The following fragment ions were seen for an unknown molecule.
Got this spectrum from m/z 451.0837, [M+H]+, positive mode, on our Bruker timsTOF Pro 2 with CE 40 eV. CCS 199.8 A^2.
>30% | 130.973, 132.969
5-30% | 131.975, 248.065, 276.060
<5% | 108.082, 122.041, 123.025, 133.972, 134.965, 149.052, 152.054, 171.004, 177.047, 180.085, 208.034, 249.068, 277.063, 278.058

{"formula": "C20H20ClFN4OS2", "smiles": "CCN(Cc1ccc(Cl)s1)C(=O)CSc1nnc(-c2ccccc2F)n1C1CC1"}
